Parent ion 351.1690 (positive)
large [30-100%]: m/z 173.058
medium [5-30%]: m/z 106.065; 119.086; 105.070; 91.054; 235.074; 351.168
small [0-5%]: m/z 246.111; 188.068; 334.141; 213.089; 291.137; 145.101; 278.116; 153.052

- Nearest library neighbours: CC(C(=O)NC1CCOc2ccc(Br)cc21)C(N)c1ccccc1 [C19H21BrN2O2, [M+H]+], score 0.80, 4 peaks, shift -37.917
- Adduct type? [M+H]+
- Determine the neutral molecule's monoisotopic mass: 350.1606
- Candidate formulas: C15H23N6O2P (-0.8 ppm), C19H21F3N2O (+3.2 ppm), C11H23FN8O2S (-9.0 ppm), C19H27ClN2S (+9.6 ppm); 53 CHNOPSFCl formulas within 10 ppm
- Composition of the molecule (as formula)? C19H21F3N2O
- Peak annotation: 173.058 C9H8F3+; 119.086 C9H11+; 106.065 C7H8N+; 105.070 C8H9+; 91.054 C7H7+
- Annotation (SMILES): CC(NC(=O)C(C)C(N)c1ccccc1)c1cccc(C(F)(F)F)c1
- MS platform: Bruker timsTOF Pro 2
- Which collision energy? 20 eV
- Collision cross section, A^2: 183.7
